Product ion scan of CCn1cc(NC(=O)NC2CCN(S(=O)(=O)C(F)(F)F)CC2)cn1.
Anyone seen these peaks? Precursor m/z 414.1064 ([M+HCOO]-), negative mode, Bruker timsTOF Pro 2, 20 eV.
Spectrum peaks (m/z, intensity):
major (over 30%):
231.042 [C6H10F3N2O2S-]; 368.101 [C12H17F3N5O3S-]
minor (up to 5%):
132.957 [CF3O2S-]; 414.104
CCS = 192.0
